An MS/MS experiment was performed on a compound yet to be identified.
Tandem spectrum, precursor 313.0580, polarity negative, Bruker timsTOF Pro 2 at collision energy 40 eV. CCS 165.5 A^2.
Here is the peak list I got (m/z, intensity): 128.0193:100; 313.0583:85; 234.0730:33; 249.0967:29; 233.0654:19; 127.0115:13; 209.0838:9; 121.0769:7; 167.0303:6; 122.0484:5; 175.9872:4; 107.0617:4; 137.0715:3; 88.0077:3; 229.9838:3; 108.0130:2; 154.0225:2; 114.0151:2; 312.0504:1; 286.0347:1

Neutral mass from [M-H]-: 313.0580 + 1.0073 = 314.0653 Da.
At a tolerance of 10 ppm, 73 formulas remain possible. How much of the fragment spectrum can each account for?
C13H16FN2O2PS -0.4 ppm, 100%
C12H12F2N4O2S +1.2 ppm, 100%
C10H17F2N2O3PS -4.1 ppm, 100%
C8H19N4O3PS2 +5.3 ppm, 100%
Coverage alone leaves C12H12F2N4O2S and C8H19N4O3PS2 tied. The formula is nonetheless C12H12F2N4O2S (+1.2 ppm, RDBE 8).
How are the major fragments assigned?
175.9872 C5H2F2N2OS-, loss of C7H9N2O
127.0115 C5HF2N2-, loss of C7H10N2O2S
121.0769 C7H9N2-, loss of C5H2F2N2O2S
107.0617 C6H7N2-, loss of C6H4F2N2O2S
Cleavage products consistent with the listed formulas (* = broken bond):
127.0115 *Nc1cc(F)nc(F)c1
121.0769 *c1cc(C2CC2)nn1C
107.0617 *c1cc(C2CC2)nn1*
The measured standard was 3-cyclopropyl-N-(2,6-difluoropyridin-4-yl)-1-methyl-1H-pyrazole-5-sulfonamide (C12H12F2N4O2S), SMILES Cn1nc(C2CC2)cc1S(=O)(=O)Nc1cc(F)nc(F)c1.
